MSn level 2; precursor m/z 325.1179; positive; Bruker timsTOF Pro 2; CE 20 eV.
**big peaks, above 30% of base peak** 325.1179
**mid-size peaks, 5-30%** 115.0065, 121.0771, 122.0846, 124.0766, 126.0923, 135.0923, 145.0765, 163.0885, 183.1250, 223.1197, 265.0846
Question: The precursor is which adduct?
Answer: [M+H]+
Question: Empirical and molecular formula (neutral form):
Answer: C13H17ClN6O2
Question: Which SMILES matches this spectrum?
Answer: COC1CN(C(=O)Cn2cc(Cl)cn2)CC1c1cn(C)nn1
